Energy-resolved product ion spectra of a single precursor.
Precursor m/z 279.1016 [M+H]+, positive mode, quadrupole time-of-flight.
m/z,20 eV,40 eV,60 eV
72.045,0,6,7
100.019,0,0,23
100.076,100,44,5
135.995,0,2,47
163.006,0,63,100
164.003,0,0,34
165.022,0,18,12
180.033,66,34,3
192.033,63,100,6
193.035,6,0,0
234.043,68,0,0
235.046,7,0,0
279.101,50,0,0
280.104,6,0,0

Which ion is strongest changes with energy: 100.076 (C5H10NO+) at the low end, 163.006 (C8H4ClN2+) at the high end.
1. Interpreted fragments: 234.043 C11H9ClN3O+, 192.033 C9H7ClN3+, 180.033 C8H7ClN3+, 165.022 C8H6ClN2+, 163.006 C8H4ClN2+, 100.076 C5H10NO+
2. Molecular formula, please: C13H15ClN4O
3. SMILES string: CN(C)C(=O)CCNc1cnc2cc(Cl)ccc2n1
